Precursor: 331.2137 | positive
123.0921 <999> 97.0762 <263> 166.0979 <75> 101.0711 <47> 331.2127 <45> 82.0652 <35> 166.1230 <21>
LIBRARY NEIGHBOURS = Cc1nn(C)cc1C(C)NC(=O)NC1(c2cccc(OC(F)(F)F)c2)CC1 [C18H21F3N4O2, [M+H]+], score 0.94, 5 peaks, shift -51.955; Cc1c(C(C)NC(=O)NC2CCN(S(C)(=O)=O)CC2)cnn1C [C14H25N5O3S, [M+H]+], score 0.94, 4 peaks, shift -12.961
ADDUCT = [M+H]+
CANDIDATE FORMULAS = C18H26N4O2 (+2.6 ppm), C17H31ClN2O2 (-3.0 ppm), C15H30ClF3N2 (+4.4 ppm), C15H30N4O2S (-7.6 ppm); 20 CHNOPSFCl formulas within 10 ppm
FORMULA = C18H26N4O2
PRECURSOR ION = C18H27N4O2+
SMILES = Cc1cccc(OC(C)CNC(=O)NC(C)c2cn(C)nc2C)c1
INSTRUMENT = Bruker timsTOF Pro 2
COLLISION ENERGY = stepped 20/40/60 eV
CCS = 177.7
